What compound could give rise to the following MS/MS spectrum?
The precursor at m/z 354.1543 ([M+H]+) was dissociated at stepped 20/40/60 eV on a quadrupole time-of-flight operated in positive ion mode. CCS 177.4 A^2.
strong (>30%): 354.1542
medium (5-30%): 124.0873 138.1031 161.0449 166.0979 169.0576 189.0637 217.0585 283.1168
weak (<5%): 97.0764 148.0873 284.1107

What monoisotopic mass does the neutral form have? 353.1463. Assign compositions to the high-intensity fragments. 283.1168 C13H14F3N4+; 217.0585 C9H8F3N2O+; 189.0637 C8H8F3N2+; 169.0576 C8H7F2N2+; 124.0873 C6H10N3+. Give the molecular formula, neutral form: C16H18F3N5O. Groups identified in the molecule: aniline nitrogen, pyridine, morpholine, pyrimidine, trifluoromethyl. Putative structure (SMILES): CN(C)c1nccc(C2CN(c3ccnc(C(F)(F)F)c3)CCO2)n1.
